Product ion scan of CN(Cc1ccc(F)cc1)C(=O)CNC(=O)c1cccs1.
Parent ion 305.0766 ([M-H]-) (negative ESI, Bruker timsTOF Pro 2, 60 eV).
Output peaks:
82.997;100%(C4H3S-) 95.031;22%(C6H4F-) 116.050;6%(C8H6N-)
